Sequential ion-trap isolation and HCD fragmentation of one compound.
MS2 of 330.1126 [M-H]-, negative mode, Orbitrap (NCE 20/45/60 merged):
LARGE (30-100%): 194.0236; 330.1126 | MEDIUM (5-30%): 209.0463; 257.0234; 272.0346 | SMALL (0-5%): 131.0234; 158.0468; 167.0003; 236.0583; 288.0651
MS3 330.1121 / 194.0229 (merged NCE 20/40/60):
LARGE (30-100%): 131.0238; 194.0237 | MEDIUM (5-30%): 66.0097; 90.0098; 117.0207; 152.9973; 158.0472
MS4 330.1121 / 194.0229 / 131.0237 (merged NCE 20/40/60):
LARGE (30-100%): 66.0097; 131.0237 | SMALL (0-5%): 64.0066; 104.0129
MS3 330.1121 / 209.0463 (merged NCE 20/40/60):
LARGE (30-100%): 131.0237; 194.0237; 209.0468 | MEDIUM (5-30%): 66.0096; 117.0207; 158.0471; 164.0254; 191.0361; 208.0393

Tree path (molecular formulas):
C16H17ClN5O-, minus C9H12O gives C7H5ClN5-, minus C2H4Cl gives C5HN5-
Q: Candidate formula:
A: C16H18ClN5O
Q: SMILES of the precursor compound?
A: COc1ccc(CNc2nc(Cl)nc3c2ncn3C(C)C)cc1
